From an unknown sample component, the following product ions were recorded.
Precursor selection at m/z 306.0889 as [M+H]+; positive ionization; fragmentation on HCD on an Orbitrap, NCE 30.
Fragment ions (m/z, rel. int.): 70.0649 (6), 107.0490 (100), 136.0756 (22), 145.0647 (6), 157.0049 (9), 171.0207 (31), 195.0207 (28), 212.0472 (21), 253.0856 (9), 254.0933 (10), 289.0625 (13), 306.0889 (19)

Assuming [M+H]+, subtracting the adduct gives 306.0889 - 1.0073 = 305.0816 Da for the neutral.
Formula: C16H16ClNO3, -0.8 ppm, RDBE 9 (one of 26 candidates at 5 ppm).
What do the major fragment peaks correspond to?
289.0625 C16H14ClO3+, loss of ammonia (H3N)
253.0856 C16H13O3+, loss of ClH4N
212.0472 C10H11ClNO2+, loss of C6H6O
195.0207 C10H8ClO2+, loss of C6H9NO
171.0207 C8H8ClO2+, loss of C8H9NO
157.0049 C7H6ClO2+, loss of C9H11NO
145.0647 C10H9O+, loss of C6H8ClNO2
136.0756 C8H10NO+, loss of C8H7ClO2
107.0490 C7H7O+, loss of C9H10ClNO2; hydroxybenzyl
Parts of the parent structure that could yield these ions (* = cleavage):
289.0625 *CCc1c(C(C*)c2ccc(O)cc2)cc(O)c(O)c1Cl
212.0472 *C1CNCCc2c1cc(O)c(O)c2Cl
171.0207 *CCc1c(*)cc(O)c(O)c1Cl
157.0049 *Cc1c(*)cc(O)c(O)c1Cl
Everything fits fenoldopam, C16H16ClNO3, SMILES Oc1ccc(C2CNCCc3c2cc(O)c(O)c3Cl)cc1.
What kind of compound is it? Organoheterocyclic compounds > Benzazepines
